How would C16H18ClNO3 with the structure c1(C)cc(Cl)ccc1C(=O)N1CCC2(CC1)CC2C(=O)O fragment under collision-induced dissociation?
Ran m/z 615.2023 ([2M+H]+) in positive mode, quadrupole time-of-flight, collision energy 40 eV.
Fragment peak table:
[308.1036, 100]; [153.0106, 58]; [138.0940, 7]
